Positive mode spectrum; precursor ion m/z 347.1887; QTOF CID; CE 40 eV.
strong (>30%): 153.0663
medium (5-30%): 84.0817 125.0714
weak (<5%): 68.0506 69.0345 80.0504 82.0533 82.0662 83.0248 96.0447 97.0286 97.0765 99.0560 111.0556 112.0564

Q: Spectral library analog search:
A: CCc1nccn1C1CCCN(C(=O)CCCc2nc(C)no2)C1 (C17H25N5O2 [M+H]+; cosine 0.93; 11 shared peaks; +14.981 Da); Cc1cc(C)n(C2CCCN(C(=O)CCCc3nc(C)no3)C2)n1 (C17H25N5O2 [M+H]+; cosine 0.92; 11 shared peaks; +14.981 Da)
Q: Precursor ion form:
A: [M+H]+
Q: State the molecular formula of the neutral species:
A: C18H23FN4O2
Q: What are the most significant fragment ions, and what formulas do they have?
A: 153.0663 C7H9N2O2+; 125.0714 C6H9N2O+; 97.0765 C5H9N2+; 96.0447 C5H6NO+; 84.0817 C5H10N+
Q: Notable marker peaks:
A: 84.0817 = tetrahydropyridinium (piperidine type)
Q: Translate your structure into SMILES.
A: Cc1noc(CCCC(=O)N2CCC(Nc3ccc(F)cc3)CC2)n1
